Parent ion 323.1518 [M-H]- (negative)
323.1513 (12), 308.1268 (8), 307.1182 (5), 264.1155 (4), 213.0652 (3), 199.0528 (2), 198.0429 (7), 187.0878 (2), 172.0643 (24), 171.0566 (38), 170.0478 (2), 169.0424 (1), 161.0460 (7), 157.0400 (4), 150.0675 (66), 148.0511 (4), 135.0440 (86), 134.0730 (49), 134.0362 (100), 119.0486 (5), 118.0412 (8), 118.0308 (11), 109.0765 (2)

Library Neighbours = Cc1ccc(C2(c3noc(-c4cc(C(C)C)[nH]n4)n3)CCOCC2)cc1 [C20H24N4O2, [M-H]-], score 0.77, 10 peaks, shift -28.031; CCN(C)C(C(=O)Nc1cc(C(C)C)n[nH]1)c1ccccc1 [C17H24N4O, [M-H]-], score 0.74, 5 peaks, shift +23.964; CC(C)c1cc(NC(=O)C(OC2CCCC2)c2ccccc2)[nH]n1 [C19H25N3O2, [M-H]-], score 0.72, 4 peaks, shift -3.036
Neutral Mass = 324.1586
Candidate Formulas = C18H20N4O2 (+1.4 ppm), C15H26F2O3S (+6.2 ppm), C12H25ClN4O4 (+8.2 ppm), C11H25N4O5P (+8.7 ppm), C14H16N10 (+9.7 ppm); 35 CHNOPSFCl formulas within 10 ppm
Formula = C18H20N4O2
Precursor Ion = C18H19N4O2-
Fragments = 308.1268 C17H16N4O2-, 198.0429 C11H6N2O2-, 172.0643 C10H8N2O-, 171.0566 C10H7N2O-, 161.0460 C7H5N4O-
Smiles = COc1cccc(C2(c3noc(-c4cc(C(C)C)[nH]n4)n3)CC2)c1
Instrument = Bruker timsTOF Pro 2
Collision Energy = 40 eV
Ccs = 189.7
